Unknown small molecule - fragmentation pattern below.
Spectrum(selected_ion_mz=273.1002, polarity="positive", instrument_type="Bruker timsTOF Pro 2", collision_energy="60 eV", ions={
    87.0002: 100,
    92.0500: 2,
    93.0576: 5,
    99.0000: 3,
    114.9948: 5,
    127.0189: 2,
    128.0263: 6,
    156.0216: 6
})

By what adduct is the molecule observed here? [M+H]+. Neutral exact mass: 272.0928. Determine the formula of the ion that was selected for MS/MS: C12H18ClN2O3+. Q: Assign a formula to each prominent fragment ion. 156.0216 C7H7ClNO+, 128.0263 C6H7ClN+, 93.0576 C6H7N+. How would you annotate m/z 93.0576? C6H7N+. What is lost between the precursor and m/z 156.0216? C5H11NO2. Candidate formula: C12H17ClN2O3. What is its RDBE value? 5. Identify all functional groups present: alcohol; methoxy; tertiary amine; pyridine; pyrrolidine; aryl chloride. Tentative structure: c1nc(OC)c(Cl)cc1CN1CC(O)CC1CO.
